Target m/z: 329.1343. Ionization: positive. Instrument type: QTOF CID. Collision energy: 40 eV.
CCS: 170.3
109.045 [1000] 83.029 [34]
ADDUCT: [M+H]+
NEUTRAL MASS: 328.1257
FORMULA: C15H21FN2O3S
FRAGMENTS: 109.045 C7H6F+
RDBE: 6
SMILES: CS(=O)(=O)CCNC(=O)N(Cc1ccccc1F)C1CCC1
